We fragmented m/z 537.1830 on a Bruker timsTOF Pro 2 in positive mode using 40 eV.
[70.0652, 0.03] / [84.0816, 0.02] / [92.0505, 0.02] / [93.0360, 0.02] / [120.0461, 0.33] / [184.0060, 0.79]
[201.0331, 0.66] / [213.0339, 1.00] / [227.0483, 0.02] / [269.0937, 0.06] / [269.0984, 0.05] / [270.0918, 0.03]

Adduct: [2M+H]+
Neutral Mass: 268.0882
Formula: C12H16N2O3S
Smiles: CC1CC1CNS(=O)(=O)c1cccc(C(N)=O)c1
Name: 3-{[(2-methylcyclopropyl)methyl]sulfamoyl}benzamide
